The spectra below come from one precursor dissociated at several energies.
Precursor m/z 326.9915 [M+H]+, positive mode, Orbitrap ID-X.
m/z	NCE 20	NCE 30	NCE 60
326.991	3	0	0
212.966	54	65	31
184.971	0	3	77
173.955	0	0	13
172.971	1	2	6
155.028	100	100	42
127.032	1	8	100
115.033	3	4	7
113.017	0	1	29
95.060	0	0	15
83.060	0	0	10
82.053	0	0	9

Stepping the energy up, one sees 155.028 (C6H7N2OS+) lose its lead to 127.032 (C5H7N2S+).
Question: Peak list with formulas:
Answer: 212.966 C7H6BrN2O+; 184.971 C6H6BrN2+; 155.028 C6H7N2OS+; 127.032 C5H7N2S+; 113.017 C4H5N2S+; 95.060 C5H7N2+; 83.060 C4H7N2+
Question: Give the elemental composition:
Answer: C11H11BrN4OS
Question: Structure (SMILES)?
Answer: Cn1ccnc1SCC(=O)Nc1ccc(Br)cn1
